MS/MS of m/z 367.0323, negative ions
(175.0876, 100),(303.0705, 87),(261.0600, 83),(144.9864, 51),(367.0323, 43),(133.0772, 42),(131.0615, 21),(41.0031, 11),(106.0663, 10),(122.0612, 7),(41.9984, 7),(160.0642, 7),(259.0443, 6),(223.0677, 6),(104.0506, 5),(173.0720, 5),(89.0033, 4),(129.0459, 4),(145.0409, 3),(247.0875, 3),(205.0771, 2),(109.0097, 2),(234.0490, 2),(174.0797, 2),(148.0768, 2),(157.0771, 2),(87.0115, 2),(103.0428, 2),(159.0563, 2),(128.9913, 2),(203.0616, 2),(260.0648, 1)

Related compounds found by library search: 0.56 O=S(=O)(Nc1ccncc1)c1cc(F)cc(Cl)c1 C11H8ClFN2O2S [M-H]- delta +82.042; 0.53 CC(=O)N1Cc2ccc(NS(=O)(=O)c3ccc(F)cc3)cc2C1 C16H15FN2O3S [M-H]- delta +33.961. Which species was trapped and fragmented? [M-H]-. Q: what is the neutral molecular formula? C16H14ClFN2O3S. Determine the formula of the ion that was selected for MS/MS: C16H13ClFN2O3S-. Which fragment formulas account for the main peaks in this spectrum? 175.0876 C10H11N2O-; 133.0772 C8H9N2-; 131.0615 C8H7N2-. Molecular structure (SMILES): C1c2ccc(NS(=O)(=O)c3cc(F)cc(Cl)c3)cc2CN1C(C)=O. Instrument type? Orbitrap ID-X, MSn scans merged into one pseudo-MS2. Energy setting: NCE 20/40/45/60 merged.
